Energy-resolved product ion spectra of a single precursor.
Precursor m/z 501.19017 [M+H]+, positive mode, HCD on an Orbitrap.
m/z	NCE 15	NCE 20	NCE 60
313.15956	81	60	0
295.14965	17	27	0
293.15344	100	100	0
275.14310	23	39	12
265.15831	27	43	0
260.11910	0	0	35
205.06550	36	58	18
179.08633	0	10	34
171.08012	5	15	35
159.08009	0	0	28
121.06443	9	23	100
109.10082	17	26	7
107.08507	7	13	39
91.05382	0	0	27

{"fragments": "313.15956 C20H22FO2+, 205.06550 C12H10FO2+, 179.08633 C11H12FO+, 159.08009 C11H11O+, 121.06443 C8H9O+, 109.10082 C8H13+, 107.08507 C8H11+, 91.05382 C7H7+", "formula": "C25H31F3O5S", "class": "Steroids and steroid derivatives / Steroid esters", "smiles": "CCC(=O)OC1(C(=O)SCF)C(C)CC2C3CC(F)C4=CC(=O)C=CC4(C)C3(F)C(O)CC21C", "name": "Fluticasone propionate"}
